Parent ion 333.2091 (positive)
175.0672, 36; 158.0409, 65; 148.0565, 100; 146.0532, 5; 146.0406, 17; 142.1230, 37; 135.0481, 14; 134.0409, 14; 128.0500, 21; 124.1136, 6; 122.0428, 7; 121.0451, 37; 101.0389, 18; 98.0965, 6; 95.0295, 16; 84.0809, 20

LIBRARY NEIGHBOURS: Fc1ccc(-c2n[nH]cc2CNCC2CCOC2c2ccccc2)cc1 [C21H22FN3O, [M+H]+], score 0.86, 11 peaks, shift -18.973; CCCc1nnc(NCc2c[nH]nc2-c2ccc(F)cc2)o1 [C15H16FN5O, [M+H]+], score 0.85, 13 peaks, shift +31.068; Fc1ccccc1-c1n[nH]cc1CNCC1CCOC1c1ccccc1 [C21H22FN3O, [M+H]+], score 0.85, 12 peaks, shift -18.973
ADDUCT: [M+H]+
FORMULA: C18H25FN4O
RDBE: 8
SMILES: CC1CN(CCNCc2c[nH]nc2-c2ccc(F)cc2)CC(C)O1
INSTRUMENT: Bruker timsTOF Pro 2
COLLISION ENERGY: 60 eV
CCS: 170.9
